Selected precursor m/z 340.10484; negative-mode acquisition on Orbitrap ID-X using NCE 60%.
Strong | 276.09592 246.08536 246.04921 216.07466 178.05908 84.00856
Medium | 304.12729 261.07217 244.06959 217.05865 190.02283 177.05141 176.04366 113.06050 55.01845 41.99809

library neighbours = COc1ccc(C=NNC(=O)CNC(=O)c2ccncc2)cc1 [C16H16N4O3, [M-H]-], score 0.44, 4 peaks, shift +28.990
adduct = [M+Cl]-
neutral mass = 305.1351
candidate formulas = C13H18F3N3O2 (+1.1 ppm), C11H15N9O2 (+1.9 ppm), C16H20FN3S (-2.5 ppm), C11H23N5OS2 (+3.4 ppm), C9H20N7O3P (-3.6 ppm); 14 CHNOPSFCl formulas within 5 ppm
formula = C13H18F3N3O2
fragments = 304.12729 C13H17F3N3O2-; 276.09592 C11H13F3N3O2-; 246.04921 C9H7F3N3O2-; 216.07466 C9H9F3N3-; 190.02283 C6H3F3N3O-; 178.05908 C6H7F3N3-; 176.04366 C6H5F3N3-; 41.99809 CNO-
smiles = COCC1(C(=O)Nc2c(C)c(C(F)(F)F)nn2C)CCC1
